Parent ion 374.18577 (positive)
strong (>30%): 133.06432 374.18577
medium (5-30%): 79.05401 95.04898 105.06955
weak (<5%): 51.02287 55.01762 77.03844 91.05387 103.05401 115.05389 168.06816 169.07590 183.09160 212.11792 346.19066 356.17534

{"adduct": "[M+H]+", "formula": "C23H23N3O2", "diagnostic_ions": "91.05387 = benzyl/tropylium, 77.03844 = phenyl", "name": "2-[1-(3,4-dihydro-1H-2-benzopyran-1-carbonyl)piperidin-4-yl]-1,8-naphthyridine", "smiles": "O=C(C1OCCc2ccccc21)N1CCC(c2ccc3cccnc3n2)CC1", "instrument": "Orbitrap ID-X, MSn scans merged into one pseudo-MS2", "collision_energy": "stepped or merged NCE 15/20/40/60"}
